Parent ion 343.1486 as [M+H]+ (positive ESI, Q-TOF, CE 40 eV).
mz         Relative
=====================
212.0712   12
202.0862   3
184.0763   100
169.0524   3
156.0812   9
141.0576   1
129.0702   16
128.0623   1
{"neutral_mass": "342.1402", "precursor_ion": "C19H23N2O2S+", "formula": "C19H22N2O2S", "rdbe": "10", "groups": "amide, thioether, benzene ring, pyridine, piperidine", "smiles": "c1ccc(Oc2ccc(C(=O)N3CCC(SC)CC3)nc2)cc1C", "name": "5-(3-methylphenoxy)-2-[4-(methylsulfanyl)piperidine-1-carbonyl]pyridine"}
